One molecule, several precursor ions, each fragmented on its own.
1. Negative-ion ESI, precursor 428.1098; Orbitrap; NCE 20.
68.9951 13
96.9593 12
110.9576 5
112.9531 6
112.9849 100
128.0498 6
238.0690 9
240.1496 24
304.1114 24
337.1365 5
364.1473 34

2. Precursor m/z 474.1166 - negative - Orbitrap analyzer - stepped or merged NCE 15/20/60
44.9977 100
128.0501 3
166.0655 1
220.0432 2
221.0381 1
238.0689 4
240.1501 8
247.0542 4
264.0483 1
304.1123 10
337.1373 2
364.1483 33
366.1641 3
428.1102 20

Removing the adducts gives 429.1171 from 428.1098 as [M-H]-; 429.1184 from 474.1166 as [M+HCOO]-.
1. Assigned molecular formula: C21H23N3O3S2
2. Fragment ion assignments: from the [M-H]- precursor, 364.1473 C21H22N3OS-, 337.1365 C20H21N2OS-, 304.1114 C15H18N3O2S-, 240.1496 C15H18N3-
3. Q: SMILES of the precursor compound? CC1=C(c2ccccc2)S(=O)(=O)N=C1N1CCCN(C(=O)Cc2cccs2)CC1
4. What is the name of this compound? 1-[4-(4-METHYL-1,1-DIOXIDO-5-PHENYL-3-ISOTHIAZOLYL)-1,4-DIAZEPAN-1-YL]-2-(2-THIENYL)ETHANONE
